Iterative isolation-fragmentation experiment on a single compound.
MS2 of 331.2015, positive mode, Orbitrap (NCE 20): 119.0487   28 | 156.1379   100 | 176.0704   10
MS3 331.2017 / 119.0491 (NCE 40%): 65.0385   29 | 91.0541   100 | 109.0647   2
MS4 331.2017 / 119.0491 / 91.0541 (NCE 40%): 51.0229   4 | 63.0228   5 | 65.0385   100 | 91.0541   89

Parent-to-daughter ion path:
C19H27N2O3+, minus C11H20N2O2 gives C8H7O+, minus CO gives C7H7+
Anyone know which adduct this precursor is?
[M+H]+
Give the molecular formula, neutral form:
C19H26N2O3
Write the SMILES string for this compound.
Cc1ccccc1C(=O)NCC(=O)N1CCC(C2CCOCC2)C1
